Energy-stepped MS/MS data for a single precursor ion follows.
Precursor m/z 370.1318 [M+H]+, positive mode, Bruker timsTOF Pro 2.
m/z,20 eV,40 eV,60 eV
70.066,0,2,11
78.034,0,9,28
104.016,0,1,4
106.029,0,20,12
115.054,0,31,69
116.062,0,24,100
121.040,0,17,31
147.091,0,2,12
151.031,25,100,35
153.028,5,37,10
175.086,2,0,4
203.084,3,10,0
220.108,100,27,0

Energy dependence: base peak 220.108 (C11H14N3O2+) at low CE -> 116.062 (C9H8+) at high CE.
Formula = C20H20ClN3O2
Smiles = O=C(NC1CCc2c(Cl)cccc21)c1cccc(C(=O)N2CCCC2)n1
